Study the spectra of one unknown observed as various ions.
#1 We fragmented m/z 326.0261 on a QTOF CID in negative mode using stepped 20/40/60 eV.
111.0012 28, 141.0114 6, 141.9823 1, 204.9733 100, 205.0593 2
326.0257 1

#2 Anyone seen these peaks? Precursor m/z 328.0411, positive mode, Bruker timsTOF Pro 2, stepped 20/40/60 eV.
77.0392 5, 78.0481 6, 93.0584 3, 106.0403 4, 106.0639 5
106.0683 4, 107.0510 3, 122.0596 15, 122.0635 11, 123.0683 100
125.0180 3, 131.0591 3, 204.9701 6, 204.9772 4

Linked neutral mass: 327.0334 from 326.0261 as [M-H]-, 327.0338 from 328.0411 as [M+H]+
Based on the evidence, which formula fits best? C14H14ClNO4S
Main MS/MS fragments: from the [M+H]+ precursor, 123.0683 C7H9NO+, 122.0596 C7H8NO+, 93.0584 C6H7N+, 77.0392 C6H5+
Structure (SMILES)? COc1ccc(S(=O)(=O)Nc2c(C)cccc2O)cc1Cl
